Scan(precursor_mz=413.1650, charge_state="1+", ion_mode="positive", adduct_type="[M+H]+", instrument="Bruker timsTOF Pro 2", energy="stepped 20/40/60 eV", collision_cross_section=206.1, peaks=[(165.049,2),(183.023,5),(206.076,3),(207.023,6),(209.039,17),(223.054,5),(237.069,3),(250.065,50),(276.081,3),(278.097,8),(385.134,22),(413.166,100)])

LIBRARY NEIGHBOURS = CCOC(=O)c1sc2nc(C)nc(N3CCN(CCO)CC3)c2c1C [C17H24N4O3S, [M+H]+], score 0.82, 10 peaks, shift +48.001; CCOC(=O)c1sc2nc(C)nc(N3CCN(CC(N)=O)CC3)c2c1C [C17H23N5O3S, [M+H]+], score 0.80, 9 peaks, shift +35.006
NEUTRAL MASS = 412.1569
CANDIDATE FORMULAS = C21H21F5N2O (+0.8 ppm), C21H24N4O3S (+2.0 ppm), C20H27Cl2FN4 (-4.7 ppm), C12H23F2N8O4P (+7.1 ppm); 155 CHNOPSFCl formulas within 10 ppm
FORMULA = C21H24N4O3S
FRAGMENTS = 385.134 C19H21N4O3S+, 206.076 C10H12N3S+
SMILES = CCOC(=O)c1sc2nc(C)nc(N3CCN(c4ccc(O)cc4)CC3)c2c1C
NAME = ethyl 4-[4-(4-hydroxyphenyl)piperazin-1-yl]-2,5-dimethylthieno[2,3-d]pyrimidine-6-carboxylate
